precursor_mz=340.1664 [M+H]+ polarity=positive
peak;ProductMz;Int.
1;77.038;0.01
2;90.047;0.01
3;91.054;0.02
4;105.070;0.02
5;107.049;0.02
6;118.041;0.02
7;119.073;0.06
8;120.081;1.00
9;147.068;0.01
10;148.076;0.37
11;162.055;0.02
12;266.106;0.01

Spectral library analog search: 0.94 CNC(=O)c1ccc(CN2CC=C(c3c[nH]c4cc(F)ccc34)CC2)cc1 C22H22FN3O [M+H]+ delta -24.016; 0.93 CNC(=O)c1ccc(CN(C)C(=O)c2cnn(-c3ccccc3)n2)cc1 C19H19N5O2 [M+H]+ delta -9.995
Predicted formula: C19H21N3O3
Which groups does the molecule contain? amide; tertiary amine; benzene ring
Enter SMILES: CNC(=O)c1ccc(CN(C)CCn2c(=O)oc3ccccc32)cc1
MS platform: Bruker timsTOF Pro 2
Collision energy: 40 eV
Collision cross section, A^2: 177.2
